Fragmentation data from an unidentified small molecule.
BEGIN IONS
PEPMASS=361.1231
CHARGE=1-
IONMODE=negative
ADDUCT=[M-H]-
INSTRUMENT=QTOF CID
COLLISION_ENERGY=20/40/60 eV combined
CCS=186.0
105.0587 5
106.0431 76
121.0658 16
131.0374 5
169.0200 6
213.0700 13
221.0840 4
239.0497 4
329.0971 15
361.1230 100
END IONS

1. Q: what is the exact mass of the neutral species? 362.1300
2. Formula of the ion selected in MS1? C18H21N2O4S-
3. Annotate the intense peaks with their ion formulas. 329.0971 C17H17N2O3S-, 213.0700 C9H13N2O2S-, 169.0200 C7H7NO2S-, 121.0658 C8H9O-, 106.0431 C7H6O-
4. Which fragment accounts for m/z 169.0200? C7H7NO2S-
5. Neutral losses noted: CH4O (methanol) to 329.0971
6. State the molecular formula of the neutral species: C18H22N2O4S
7. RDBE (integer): 9
8. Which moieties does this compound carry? amide; methoxy; sulfonamide; benzene ring
9. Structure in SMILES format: COc1ccccc1CC(=O)Nc1cc(S(=O)(=O)N(C)C)ccc1C
